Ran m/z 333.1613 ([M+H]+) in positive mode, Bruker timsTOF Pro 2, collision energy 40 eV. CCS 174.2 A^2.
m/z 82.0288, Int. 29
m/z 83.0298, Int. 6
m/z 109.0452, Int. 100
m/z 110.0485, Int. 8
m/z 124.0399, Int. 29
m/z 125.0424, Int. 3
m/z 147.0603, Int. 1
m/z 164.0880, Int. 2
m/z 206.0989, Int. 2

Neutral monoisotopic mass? 332.1536
Which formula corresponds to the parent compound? C18H21FN2O3
Precursor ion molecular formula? C18H22FN2O3+
Q: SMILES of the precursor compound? Cc1noc(C)c1C(=O)N(Cc1cccc(F)c1)CC1CCCO1
So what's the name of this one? N-[(3-fluorophenyl)methyl]-3,5-dimethyl-N-[(oxolan-2-yl)methyl]-1,2-oxazole-4-carboxamide
